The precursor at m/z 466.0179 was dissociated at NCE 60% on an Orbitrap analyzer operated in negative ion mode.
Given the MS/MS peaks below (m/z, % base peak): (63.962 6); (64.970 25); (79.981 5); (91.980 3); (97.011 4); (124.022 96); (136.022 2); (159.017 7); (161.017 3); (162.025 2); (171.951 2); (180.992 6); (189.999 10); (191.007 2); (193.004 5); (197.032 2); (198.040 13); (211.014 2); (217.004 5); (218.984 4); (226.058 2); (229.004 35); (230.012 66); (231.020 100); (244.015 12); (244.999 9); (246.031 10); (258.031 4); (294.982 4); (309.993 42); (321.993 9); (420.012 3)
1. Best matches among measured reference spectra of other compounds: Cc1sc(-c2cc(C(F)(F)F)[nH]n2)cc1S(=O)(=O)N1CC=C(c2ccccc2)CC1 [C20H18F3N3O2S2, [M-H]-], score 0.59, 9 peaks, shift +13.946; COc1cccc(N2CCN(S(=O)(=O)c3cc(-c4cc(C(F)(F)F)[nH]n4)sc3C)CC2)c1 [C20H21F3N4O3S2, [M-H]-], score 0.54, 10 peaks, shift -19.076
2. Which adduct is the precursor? [M+HCOO]-
3. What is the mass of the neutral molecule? 421.0200
4. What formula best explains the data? C15H14F3N3O2S3
5. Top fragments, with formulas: 420.012 C15H13F3N3O2S3-, 217.004 C8H4F3N2S-, 79.981 H2NO2S-, 64.970 HO2S-, 63.962 O2S-
6. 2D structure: Cc1sc(-c2cc(C(F)(F)F)[nH]n2)cc1S(=O)(=O)NCCc1cccs1
7. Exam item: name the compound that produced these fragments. 2-METHYL-N-[2-(THIOPHEN-2-YL)ETHYL]-5-[5-(TRIFLUOROMETHYL)-1H-PYRAZOL-3-YL]THIOPHENE-3-SULFONAMIDE
